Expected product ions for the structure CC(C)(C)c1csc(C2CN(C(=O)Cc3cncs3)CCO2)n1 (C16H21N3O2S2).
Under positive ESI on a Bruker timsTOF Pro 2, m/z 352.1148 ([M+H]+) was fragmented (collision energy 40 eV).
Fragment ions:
251.0676/8,227.1218/100 C11H19N2OS+,211.0534/17 C9H11N2O2S+,195.0955/11 C10H15N2S+,184.0797/24 C9H14NOS+,182.0643/28 C9H12NOS+,169.0435/13 C7H9N2OS+,156.0848/90 C8H14NS+,126.0014/88 C5H4NOS+,125.0178/16 C5H5N2S+,98.0064/40 C4H4NS+,72.0443/12 C3H6NO+
CCS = 173.8
